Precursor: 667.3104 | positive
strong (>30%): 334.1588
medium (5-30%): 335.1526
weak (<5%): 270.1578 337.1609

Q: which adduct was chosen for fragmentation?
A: [2M+H]+
Q: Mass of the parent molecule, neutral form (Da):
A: 333.1511
Q: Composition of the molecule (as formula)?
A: C17H23N3O2S
Q: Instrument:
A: Bruker timsTOF Pro 2
Q: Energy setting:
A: 20 eV
Q: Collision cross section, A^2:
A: 242.0
